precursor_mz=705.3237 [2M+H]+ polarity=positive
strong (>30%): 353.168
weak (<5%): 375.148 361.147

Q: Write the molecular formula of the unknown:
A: C18H22F2N2O3
Q: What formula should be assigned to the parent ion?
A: C36H45F4N4O6+
Q: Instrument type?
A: Bruker timsTOF Pro 2
Q: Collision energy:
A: 20 eV
Q: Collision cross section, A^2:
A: 246.7
